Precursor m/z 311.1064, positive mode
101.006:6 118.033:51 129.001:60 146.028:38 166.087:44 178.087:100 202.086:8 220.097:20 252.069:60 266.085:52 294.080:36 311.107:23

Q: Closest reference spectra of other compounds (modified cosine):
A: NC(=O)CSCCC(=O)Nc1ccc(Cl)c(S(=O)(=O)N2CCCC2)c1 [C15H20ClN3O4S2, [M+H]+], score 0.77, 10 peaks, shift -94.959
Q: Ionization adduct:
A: [M+H]+
Q: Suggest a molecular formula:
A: C14H18N2O4S
Q: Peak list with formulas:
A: 266.085 C13H16NO3S+; 252.069 C12H14NO3S+; 178.087 C10H12NO2+; 129.001 C5H5O2S+; 118.033 C4H8NOS+
Q: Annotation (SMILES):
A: C(=O)(CCSCC(N)=O)Nc1ccc2c(c1)OCCCO2
Q: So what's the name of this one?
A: 3-[(carbamoylmethyl)sulfanyl]-N-(3,4-dihydro-2H-1,5-benzodioxepin-7-yl)propanamide
Q: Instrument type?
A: Bruker timsTOF Pro 2
Q: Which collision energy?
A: 20 eV
Q: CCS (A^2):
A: 173.9
